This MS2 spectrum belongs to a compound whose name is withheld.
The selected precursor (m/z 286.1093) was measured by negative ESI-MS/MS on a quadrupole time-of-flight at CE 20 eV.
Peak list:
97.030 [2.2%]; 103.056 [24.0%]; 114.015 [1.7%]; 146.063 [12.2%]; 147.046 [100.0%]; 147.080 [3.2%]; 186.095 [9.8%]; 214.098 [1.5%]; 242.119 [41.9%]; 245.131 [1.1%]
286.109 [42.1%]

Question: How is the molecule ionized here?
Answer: [M-H]-
Question: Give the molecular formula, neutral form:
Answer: C16H17NO4
Question: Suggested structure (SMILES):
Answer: O=C(CC1OC(=O)c2ccccc21)NC1COC2(CC2)C1
